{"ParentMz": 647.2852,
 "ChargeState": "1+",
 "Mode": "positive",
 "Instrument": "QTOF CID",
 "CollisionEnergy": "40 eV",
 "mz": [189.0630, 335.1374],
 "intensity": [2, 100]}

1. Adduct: [2M+Na]+
2. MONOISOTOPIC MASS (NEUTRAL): 312.1474
3. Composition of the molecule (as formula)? C18H20N2O3
4. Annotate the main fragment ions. 335.1374 C18H20N2NaO3+
5. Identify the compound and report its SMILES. Cc1cccc2c1OCCC2NC(=O)c1coc(CC2CC2)n1
6. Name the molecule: 2-(cyclopropylmethyl)-N-[(4R)-8-methyl-3,4-dihydro-2H-1-benzopyran-4-yl]-1,3-oxazole-4-carboxamide
